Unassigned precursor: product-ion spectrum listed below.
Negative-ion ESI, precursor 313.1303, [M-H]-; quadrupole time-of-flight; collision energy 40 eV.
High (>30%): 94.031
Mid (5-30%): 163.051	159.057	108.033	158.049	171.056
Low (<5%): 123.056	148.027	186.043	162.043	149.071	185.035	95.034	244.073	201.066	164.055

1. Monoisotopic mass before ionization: 314.1379
2. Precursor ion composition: C16H17N4O3-
3. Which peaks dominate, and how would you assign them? 163.051 C8H7N2O2-, 159.057 C9H7N2O-, 158.049 C9H6N2O-, 108.033 C5H4N2O-, 94.031 C5H4NO-
4. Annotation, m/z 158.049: C9H6N2O-
5. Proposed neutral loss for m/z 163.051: C8H10N2O
6. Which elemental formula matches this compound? C16H18N4O3
7. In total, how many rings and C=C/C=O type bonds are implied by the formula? 10
8. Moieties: amide, methoxy, aniline nitrogen, pyridine, piperazine
9. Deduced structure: COc1cncc(N2CCN(C(=O)c3cccc(=O)[nH]3)CC2)c1
